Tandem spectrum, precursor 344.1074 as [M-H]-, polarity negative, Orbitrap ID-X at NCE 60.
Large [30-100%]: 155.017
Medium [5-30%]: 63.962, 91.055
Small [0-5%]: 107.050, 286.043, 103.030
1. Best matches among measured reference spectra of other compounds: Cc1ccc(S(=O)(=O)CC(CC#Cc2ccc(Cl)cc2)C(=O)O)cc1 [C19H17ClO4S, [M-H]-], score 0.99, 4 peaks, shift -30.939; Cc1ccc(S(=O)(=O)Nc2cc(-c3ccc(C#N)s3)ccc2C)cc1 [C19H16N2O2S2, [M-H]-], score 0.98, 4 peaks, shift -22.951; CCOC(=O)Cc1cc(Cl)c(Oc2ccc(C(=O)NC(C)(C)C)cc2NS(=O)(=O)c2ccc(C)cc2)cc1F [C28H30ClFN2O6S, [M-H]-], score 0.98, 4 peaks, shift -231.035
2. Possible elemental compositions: C17H19N3O3S (-0.1 ppm), C11H18F3N3O6 (-0.3 ppm), C20H15F4N (+1.8 ppm), C13H22ClF2NO5 (-2.3 ppm), C14H17F6NO2 (-4.8 ppm); 38 CHNOPSFCl formulas within 5 ppm
3. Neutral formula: C17H19N3O3S
4. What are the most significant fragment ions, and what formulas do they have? 155.017 C7H7O2S-; 91.055 C7H7-; 63.962 O2S-
5. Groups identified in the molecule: tertiary amine, aniline nitrogen, sulfonamide, benzene ring
6. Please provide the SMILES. Cc1ccc(S(=O)(=O)Nc2ccc3onc(CN(C)C)c3c2)cc1
